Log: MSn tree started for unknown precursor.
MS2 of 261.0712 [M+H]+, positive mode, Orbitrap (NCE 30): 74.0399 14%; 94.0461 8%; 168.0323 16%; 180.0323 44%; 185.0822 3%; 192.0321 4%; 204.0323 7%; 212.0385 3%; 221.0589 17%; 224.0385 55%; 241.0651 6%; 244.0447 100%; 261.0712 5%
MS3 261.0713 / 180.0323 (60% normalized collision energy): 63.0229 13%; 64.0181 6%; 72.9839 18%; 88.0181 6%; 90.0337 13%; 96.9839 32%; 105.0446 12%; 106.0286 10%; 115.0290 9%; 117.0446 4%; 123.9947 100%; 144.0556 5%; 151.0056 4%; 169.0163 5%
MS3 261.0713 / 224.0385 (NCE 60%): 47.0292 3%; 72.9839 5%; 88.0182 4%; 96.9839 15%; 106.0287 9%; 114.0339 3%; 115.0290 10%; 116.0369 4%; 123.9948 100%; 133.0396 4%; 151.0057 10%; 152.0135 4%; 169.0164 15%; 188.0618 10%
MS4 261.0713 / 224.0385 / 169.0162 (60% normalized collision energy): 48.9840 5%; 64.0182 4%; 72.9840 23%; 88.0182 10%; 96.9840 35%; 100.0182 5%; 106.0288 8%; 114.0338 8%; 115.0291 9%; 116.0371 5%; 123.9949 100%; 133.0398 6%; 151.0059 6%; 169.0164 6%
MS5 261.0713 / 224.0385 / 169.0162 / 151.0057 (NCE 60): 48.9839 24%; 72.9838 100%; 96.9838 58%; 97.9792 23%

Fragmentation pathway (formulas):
C10H12ClF2N4+, minus C2H5F2N gives C8H7ClN3+
C10H12ClF2N4+, minus FH4N gives C10H8ClFN3+
{"formula": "C10H11ClF2N4", "smiles": "Cc1nc(NCC(F)(F)CN)c(Cl)cc1C#N"}
